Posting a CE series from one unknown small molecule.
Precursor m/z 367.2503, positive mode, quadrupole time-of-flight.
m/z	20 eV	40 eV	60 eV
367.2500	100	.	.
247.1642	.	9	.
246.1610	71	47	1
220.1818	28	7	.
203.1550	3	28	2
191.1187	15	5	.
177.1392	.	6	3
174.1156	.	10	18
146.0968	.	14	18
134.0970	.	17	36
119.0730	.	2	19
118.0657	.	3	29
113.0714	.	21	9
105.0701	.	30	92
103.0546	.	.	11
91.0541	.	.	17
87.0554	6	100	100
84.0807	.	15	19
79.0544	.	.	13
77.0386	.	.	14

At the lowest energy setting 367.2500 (C22H31N4O+) is the base peak; at the highest, 87.0554 (C3H7N2O+) is.
Question: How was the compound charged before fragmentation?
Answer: [M+H]+
Question: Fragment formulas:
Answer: 246.1610 C14H20N3O+, 220.1818 C13H22N3+, 203.1550 C13H19N2+, 191.1187 C11H15N2O+, 174.1156 C11H14N2+, 146.0968 C10H12N+, 134.0970 C9H12N+, 119.0730 C8H9N+
Question: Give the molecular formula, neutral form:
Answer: C22H30N4O
Question: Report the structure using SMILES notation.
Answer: c1cccc(C(C)NC(=O)NCCN2CCN(c3cccc(C)c3)CC2)c1
Question: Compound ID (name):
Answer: 3-{2-[4-(3-methylphenyl)piperazin-1-yl]ethyl}-1-(1-phenylethyl)urea
